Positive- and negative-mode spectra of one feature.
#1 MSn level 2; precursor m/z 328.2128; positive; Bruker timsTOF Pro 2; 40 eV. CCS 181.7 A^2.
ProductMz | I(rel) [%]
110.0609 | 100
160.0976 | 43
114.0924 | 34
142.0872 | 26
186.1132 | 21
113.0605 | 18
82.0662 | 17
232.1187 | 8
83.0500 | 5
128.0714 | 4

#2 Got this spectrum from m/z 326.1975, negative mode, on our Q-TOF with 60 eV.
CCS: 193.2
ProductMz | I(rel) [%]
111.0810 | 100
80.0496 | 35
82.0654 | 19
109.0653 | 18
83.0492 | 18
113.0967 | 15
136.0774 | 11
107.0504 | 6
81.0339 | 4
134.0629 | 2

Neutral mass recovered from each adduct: 327.2055 from 328.2128 as [M+H]+, 327.2048 from 326.1975 as [M-H]-.
formula: C17H29NO5
fragments: from the [M+H]+ precursor, 186.1132 C9H16NO3+, 160.0976 C7H14NO3+, 142.0872 C7H12NO2+, 114.0924 C6H12NO+, 110.0609 C6H8NO+
smiles: C1CC(COC)(C(=O)O)CN1C(=O)C(C)OC1CCCCCC1
name: 1-[2-(cycloheptyloxy)propanoyl]-3-(methoxymethyl)pyrrolidine-3-carboxylic acid
